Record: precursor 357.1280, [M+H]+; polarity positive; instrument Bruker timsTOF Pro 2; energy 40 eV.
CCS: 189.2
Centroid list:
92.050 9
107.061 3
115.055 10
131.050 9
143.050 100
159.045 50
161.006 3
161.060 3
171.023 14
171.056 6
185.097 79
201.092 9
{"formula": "C19H20N2O3S", "precursor_ion": "C19H21N2O3S+", "smiles": "CCCOc1ccc2cc(S(=O)(=O)NCc3ccccn3)ccc2c1"}
